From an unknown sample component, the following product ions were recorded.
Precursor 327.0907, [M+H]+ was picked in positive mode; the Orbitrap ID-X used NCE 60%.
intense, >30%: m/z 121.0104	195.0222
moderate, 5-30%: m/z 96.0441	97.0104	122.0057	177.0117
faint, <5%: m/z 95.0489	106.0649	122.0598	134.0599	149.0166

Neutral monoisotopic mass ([M+H]+): 327.0907 - 1.0073 = 326.0834 Da
With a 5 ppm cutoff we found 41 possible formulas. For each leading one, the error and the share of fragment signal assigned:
C16H14N4O2S -1.0 ppm, 100%
C10H13F3N4O5 -1.2 ppm, 74%
C8H16ClFN8OS -1.9 ppm, 99%
C9H14N10S2 -3.1 ppm, 73%
C13H15FN4O3S -4.5 ppm, 100%
Tie-break: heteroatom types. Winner C16H14N4O2S (-1.0 ppm, RDBE 12); runner-up C13H15FN4O3S needs more element kinds.
Annotated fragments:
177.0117 C8H5N2OS+, loss of C8H10N2O
134.0599 C8H8NO+, loss of C8H7N3OS
106.0649 C7H8N+, loss of C9H7N3O2S
96.0441 C5H6NO+, loss of C11H9N3OS
Substructures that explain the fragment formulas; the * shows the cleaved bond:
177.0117 *C(=O)c1cc(-c2cccs2)[nH]n1
134.0599 *CC(C*)Oc1cccnc1
96.0441 *Oc1cccnc1
Match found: C16H14N4O2S / O=C(c1cc(-c2cccs2)[nH]n1)N1CC(Oc2cccnc2)C1
